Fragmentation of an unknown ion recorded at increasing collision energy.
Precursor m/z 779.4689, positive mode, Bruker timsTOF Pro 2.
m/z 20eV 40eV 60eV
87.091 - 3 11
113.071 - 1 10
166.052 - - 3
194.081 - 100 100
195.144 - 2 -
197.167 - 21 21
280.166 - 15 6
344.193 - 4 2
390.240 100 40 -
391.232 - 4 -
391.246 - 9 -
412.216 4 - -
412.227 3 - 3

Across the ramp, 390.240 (C21H32N3O4+) is the base peak at the low end and 194.081 (C10H12NO3+) at the high end.
Q: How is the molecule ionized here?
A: [2M+H]+
Q: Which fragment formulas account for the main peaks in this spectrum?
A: 390.240 C21H32N3O4+, 280.166 C14H22N3O3+, 197.167 C11H21N2O+, 194.081 C10H12NO3+, 87.091 C4H11N2+
Q: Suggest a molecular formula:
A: C21H31N3O4
Q: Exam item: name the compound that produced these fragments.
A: ethyl 5-[4-(2-cyclopentylacetyl)piperazine-1-carbonyl]-2,4-dimethyl-1H-pyrrole-3-carboxylate
Q: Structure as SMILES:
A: CCOC(=O)c1c(C)[nH]c(C(=O)N2CCN(C(=O)CC3CCCC3)CC2)c1C
